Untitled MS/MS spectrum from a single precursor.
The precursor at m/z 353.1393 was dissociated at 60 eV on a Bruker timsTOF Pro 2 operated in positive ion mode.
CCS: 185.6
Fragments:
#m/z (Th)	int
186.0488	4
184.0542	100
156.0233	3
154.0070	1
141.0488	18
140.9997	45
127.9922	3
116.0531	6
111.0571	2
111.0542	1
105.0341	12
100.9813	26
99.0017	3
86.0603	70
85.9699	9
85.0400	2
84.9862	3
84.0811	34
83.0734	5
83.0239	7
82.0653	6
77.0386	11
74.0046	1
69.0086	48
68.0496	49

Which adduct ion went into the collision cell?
[M+H]+
Empirical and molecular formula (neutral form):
C14H20N6O3S
Structure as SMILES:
O=C(Nc1nnc(CCCC)s1)N1CC(O)CC1c1nc(C)no1
